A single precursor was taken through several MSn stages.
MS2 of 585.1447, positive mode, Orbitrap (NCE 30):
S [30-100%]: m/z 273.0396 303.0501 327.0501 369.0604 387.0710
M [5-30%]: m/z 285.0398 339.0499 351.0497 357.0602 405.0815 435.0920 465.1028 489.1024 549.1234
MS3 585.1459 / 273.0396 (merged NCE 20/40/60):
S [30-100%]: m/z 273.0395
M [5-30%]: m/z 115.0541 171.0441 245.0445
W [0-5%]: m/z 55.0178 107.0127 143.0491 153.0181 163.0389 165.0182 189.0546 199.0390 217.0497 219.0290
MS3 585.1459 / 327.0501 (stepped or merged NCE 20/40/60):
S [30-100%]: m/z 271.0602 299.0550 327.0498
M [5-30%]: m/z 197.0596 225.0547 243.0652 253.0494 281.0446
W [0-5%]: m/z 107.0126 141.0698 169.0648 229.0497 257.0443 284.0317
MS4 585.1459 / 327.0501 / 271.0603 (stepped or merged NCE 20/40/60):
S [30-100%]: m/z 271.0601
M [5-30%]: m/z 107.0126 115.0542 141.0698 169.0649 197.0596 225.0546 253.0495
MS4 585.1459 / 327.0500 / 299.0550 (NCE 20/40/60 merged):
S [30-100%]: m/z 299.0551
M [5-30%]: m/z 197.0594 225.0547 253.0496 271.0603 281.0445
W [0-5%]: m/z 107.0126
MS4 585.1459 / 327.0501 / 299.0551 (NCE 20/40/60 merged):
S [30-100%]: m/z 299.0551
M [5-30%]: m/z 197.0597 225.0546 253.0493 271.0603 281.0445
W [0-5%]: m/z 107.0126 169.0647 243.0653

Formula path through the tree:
C25H29O16+, minus C11H20O10 gives C14H9O6+
C25H29O16+, minus C8H18O9 gives C17H11O7+, minus C2O2 gives C15H11O5+
C25H29O16+, minus C8H18O9 gives C17H11O7+, minus CO gives C16H11O6+
C25H29O16+, minus C8H18O9 gives C17H11O7+, minus CO gives C16H11O6+
1. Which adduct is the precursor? [M+H]+
2. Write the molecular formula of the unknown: C25H28O16
3. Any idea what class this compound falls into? Benzopyrans
4. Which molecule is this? Neomangiferin
5. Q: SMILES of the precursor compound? OC1C(c2c(O)cc3oc4cc(O)c(OC5OC(CO)C(O)C(O)C5O)cc4c(=O)c3c2O)OC(CO)C(O)C1O
